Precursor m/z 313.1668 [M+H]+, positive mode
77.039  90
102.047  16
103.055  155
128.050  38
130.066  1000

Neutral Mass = 312.1586
Formula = C17H20N4O2
Fragments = 130.066 C9H8N+; 128.050 C9H6N+; 77.039 C6H5+
Smiles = c1cc(CNCC2CCC(c3nc(C)no3)O2)c2[nH]ccc2c1
Instrument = Bruker timsTOF Pro 2
Collision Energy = 60 eV
Ccs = 170.3
